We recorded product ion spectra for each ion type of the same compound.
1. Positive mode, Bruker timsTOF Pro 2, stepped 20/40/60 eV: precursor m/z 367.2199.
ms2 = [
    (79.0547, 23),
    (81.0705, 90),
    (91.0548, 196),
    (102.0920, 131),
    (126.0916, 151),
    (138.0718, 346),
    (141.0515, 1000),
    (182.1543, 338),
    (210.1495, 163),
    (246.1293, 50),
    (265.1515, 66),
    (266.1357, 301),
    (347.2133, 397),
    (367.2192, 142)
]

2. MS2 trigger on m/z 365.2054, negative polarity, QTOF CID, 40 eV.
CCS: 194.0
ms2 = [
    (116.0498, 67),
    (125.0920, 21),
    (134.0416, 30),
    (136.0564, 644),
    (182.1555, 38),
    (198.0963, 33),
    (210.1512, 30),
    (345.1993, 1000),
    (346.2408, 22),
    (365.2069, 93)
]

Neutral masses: 366.2126 from 367.2199 as [M+H]+; 366.2127 from 365.2054 as [M-H]-.
- Assigned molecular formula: C20H28F2N2O2
- What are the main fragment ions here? from the [M+H]+ precursor, 347.2133 C20H28FN2O2+; 266.1357 C15H18F2NO+; 182.1543 C11H20NO+; 141.0515 C8H7F2+; 138.0718 C8H9FN+
- Candidate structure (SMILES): CC(C)(C)C(=O)NC1CCC(C(=O)NCc2ccc(C(F)F)cc2)CC1
